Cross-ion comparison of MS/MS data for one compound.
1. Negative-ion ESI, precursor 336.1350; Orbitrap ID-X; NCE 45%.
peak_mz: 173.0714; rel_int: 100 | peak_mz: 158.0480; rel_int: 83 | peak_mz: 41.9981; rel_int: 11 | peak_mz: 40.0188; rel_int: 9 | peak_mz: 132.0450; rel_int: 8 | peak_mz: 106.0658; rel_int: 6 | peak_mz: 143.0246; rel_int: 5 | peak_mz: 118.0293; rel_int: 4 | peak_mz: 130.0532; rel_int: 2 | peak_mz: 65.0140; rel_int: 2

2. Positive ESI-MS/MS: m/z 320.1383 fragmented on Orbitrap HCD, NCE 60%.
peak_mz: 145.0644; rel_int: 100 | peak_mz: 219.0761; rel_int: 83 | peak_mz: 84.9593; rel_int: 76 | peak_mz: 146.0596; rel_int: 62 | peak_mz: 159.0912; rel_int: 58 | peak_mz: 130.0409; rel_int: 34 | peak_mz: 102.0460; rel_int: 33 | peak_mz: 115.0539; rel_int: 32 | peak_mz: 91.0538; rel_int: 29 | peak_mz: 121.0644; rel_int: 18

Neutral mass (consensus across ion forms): 337.1423 from 336.1350 as [M-H]-; 337.1416 from 320.1383 as [M+H-H2O]+
Molecular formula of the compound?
C19H19N3O3
Q: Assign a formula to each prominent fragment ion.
from the [M+H-H2O]+ precursor, 159.0912 C10H11N2+; 146.0596 C9H8NO+; 121.0644 C8H9O+; 102.0460 C8H6+; 91.0538 C7H7+
Canonical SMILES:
COc1cccc(-c2cc(C(=O)Nc3cc(CO)ccc3C)[nH]n2)c1
